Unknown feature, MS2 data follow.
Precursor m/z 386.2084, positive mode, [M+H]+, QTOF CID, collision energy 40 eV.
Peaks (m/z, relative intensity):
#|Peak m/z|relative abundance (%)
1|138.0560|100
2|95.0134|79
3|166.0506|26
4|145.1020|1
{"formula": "C21H27N3O4", "smiles": "CC1CCC(Oc2cc(CNC(=O)CN(C)C(=O)c3ccco3)ccn2)CC1"}
